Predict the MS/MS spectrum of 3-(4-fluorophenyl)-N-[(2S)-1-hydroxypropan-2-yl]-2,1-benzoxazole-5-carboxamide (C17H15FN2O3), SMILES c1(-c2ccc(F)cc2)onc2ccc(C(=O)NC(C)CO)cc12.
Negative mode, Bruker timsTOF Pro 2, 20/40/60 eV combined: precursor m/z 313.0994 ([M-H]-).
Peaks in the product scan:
164.050, 32 C12H6N-
171.026, 397
183.049, 142 C12H6FN-
184.056, 72 C12H7FN-
186.035, 23
210.036, 34 C13H5FNO-
211.044, 567 C13H6FNO-
212.052, 834 C13H7FNO-
237.047, 42 C14H6FN2O-
238.068, 26
239.062, 21 C14H8FN2O-
281.074, 304 C16H10FN2O2-
283.089, 36 C16H12FN2O2-
311.084, 24
313.100, 1000 C17H14FN2O3-
